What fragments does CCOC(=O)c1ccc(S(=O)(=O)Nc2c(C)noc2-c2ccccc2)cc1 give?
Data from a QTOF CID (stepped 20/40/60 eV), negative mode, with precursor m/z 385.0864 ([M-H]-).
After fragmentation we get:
76.033	53 "C6H4-"
92.028	85 "C6H4O-"
120.022	162 "C7H4O2-"
137.024	85
149.061	483 "C9H9O2-"
165.056	782
213.023	1000 "C9H9O4S-"
385.087	135 "C19H17N2O5S-"
CCS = 184.3
